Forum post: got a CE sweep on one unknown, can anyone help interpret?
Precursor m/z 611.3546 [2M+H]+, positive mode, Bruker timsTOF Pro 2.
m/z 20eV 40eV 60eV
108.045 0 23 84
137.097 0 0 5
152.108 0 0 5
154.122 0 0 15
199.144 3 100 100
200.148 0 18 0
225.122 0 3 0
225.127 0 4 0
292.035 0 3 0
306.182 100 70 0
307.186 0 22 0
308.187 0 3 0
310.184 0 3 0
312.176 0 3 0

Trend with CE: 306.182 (C16H24N3O3+) dominant early, 199.144 (C10H19N2O2+) dominant late.
FRAGMENTS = 306.182 C16H24N3O3+; 199.144 C10H19N2O2+; 154.122 C9H16NO+; 108.045 C6H6NO+
FORMULA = C16H23N3O3
SMILES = Cc1[nH]ccc1C(=O)N1CCC(C2CCC(C(N)=O)O2)CC1
